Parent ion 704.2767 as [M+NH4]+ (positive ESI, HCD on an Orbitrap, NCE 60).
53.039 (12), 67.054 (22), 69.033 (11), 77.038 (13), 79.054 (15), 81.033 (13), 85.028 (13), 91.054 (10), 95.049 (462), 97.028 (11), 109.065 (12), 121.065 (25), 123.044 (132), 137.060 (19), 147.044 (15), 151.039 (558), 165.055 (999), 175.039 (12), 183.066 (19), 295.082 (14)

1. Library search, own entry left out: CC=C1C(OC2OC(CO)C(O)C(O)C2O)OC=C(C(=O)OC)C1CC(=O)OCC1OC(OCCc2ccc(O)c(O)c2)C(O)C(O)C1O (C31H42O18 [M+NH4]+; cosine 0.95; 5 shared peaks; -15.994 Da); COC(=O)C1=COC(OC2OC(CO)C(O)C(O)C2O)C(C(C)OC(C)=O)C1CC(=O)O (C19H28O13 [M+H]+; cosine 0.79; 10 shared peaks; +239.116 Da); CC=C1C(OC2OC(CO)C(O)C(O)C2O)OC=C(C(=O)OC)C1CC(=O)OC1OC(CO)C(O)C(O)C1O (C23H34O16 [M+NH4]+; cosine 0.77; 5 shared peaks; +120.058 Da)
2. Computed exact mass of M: 686.2422
3. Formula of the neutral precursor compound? C31H42O17
4. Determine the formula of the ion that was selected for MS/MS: C31H46NO17+
5. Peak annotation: 165.055 C9H9O3+; 151.039 C8H7O3+; 123.044 C7H7O2+; 95.049 C6H7O+
6. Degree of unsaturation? 11
7. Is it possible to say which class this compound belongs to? Lipids and lipid-like molecules > Saccharolipids
8. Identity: Nuezhenide
9. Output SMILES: CC=C1C(OC2OC(CO)C(O)C(O)C2O)OC=C(C(=O)OC)C1CC(=O)OCC1OC(OCCc2ccc(O)cc2)C(O)C(O)C1O
10. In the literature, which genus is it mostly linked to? Ligustrum
